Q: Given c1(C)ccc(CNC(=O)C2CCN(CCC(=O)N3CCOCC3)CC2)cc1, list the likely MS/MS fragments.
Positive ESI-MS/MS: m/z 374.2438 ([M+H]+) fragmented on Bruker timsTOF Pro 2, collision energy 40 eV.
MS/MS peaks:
> 30 % at m/z 126.0918; 245.1655.
5–30 % at m/z 96.0809; 105.0701.
≤ 5 % at m/z 98.0966; 124.0758; 142.0865; 202.1232; 253.1543.
